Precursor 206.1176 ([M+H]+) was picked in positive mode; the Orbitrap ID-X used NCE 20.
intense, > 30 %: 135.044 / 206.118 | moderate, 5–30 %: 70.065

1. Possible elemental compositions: C12H15NO2 (+0.2 ppm), C5H15N7S (-3.1 ppm), C7H16ClN5 (+4.4 ppm)
2. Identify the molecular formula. C12H15NO2
3. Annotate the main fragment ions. 135.044 C8H7O2+; 70.065 C4H8N+
4. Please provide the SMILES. O=C(O)c1ccc(CN2CCCC2)cc1
5. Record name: 4-(pyrrolidin-1-ylmethyl)benzoic Acid
